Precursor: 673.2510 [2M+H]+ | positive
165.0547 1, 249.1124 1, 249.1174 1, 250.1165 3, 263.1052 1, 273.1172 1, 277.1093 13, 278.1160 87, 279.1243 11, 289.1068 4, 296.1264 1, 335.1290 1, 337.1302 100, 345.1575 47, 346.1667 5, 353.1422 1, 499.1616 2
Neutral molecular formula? C18H16N4O3
Determine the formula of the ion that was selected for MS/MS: C36H33N8O6+
Give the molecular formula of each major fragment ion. 337.1302 C18H17N4O3+; 279.1243 C16H15N4O+; 277.1093 C16H13N4O+
How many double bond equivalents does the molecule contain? 13
Top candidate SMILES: Cn1cc(-c2ccnc(C=Cc3ccc(OCC(=O)O)cc3)n2)cn1
Proposed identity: 2-(4-{2-[4-(1-methyl-1H-pyrazol-4-yl)pyrimidin-2-yl]ethenyl}phenoxy)acetic acid
Instrument: Bruker timsTOF Pro 2
Collision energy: 60 eV
CCS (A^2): 262.2
